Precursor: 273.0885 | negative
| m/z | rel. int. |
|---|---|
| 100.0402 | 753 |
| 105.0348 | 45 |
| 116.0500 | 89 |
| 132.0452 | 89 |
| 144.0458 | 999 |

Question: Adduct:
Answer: [M-H]-
Question: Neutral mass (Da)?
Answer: 274.0954
Question: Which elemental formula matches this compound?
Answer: C14H14N2O4
Question: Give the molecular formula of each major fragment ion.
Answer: 144.0458 C9H6NO-, 132.0452 C8H6NO-, 116.0500 C8H6N-, 105.0348 C7H5O-, 100.0402 C4H6NO2-
Question: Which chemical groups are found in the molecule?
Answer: carboxylic acid; amide; lactam; benzene ring
Question: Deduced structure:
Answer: O=C(CN1Cc2ccccc2C1=O)NC1(C(=O)O)CC1
Question: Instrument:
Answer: Bruker timsTOF Pro 2
Question: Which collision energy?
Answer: 60 eV
Question: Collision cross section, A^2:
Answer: 168.0
